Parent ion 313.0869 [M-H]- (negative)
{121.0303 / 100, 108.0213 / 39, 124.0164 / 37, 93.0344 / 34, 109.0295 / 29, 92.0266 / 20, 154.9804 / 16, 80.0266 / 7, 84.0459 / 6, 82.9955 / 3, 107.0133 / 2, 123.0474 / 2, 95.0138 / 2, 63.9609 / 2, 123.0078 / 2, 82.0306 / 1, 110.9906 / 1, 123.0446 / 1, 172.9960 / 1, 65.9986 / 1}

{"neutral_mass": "314.0936", "candidate_formulas": "C21H14O3 (-0.4 ppm), C13H18N2O5S (+1.7 ppm), C10H20Cl2N4O3 (+9.3 ppm), C17H18N2S2 (+9.7 ppm); 63 CHNOPSFCl formulas within 10 ppm", "formula": "C13H18N2O5S", "fragments": "154.9804 C6H3O3S-, 121.0303 C7H5O2-, 109.0295 C6H5O2-, 108.0213 C6H4O2-, 93.0344 C6H5O-, 92.0266 C6H4O-, 84.0459 C4H6NO-, 80.0266 C5H4O-", "smiles": "COc1cccc(O)c1S(=O)(=O)NCCN1CCCC1=O", "instrument": "Bruker timsTOF Pro 2", "collision_energy": "60 eV", "ccs": "169.9"}
